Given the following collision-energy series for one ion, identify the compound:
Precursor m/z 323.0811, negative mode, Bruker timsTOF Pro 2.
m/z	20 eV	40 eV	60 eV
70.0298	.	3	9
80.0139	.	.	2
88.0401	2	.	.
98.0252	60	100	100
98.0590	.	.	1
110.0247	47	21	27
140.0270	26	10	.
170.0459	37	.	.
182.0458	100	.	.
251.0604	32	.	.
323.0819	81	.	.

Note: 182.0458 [C8H8NO4-] is the top peak at low CE, replaced by 98.0252 [C4H4NO2-] once the energy is high.
{"adduct": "[M-H]-", "fragments": "251.0604 C12H12ClN2O2-, 182.0458 C8H8NO4-, 170.0459 C7H8NO4-, 140.0270 C7H7ClN-, 110.0247 C5H4NO2-, 98.0252 C4H4NO2-", "formula": "C15H17ClN2O4", "smiles": "O=C(O)CCNC(=O)C1CC(=O)N(c2cc(Cl)ccc2C)C1"}
